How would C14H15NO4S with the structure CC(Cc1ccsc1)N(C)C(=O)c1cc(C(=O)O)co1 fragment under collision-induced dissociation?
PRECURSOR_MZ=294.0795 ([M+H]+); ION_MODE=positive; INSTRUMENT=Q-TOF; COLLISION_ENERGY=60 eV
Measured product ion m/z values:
> 30 %: 97.011 [C5H5S+]. 5–30 %: 91.055,92.998 [C5HO2+],120.993 [C6HO3+],139.003 [C6H3O4+]. ≤ 5 %: 81.070,110.018 [C6H6S+],125.042 [C7H9S+].
